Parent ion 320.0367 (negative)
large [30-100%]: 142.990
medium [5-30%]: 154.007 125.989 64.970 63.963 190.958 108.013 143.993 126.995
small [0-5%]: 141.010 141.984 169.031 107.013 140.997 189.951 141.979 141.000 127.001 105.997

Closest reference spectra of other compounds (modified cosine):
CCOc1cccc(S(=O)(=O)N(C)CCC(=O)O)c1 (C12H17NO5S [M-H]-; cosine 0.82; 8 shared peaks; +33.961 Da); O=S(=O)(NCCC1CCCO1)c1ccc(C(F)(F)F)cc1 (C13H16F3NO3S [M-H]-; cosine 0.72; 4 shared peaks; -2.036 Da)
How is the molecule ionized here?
[M-H]-
From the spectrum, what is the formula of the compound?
C12H16ClNO5S
Identify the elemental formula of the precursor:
C12H15ClNO5S-
Assigned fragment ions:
190.958 C6H4ClO3S-, 64.970 HO2S-, 63.963 O2S-
Structure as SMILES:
CCN(CCC(=O)O)S(=O)(=O)c1ccc(Cl)c(OC)c1
MS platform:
Bruker timsTOF Pro 2
Collision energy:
60 eV
Collision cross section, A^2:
166.3
